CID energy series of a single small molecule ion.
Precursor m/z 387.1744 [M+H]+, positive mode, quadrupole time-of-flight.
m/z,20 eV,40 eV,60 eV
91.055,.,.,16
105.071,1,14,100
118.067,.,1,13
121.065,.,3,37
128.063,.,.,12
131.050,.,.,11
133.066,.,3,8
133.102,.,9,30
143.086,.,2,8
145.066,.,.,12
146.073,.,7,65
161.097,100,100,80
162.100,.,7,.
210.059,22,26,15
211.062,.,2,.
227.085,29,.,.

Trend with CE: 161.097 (C11H13O+) dominant early, 105.071 (C8H9+) dominant late.
- Which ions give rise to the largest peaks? 210.059 C10H12NO2S+; 161.097 C11H13O+; 146.073 C10H10O+; 145.066 C10H9O+; 133.102 C10H13+; 131.050 C9H7O+; 128.063 C10H8+; 121.065 C8H9O+
- Elemental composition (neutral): C21H26N2O3S
- Write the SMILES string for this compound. Cc1ccc2c(c1)OCCCC2NCc1cccc(N2CCCS2(=O)=O)c1
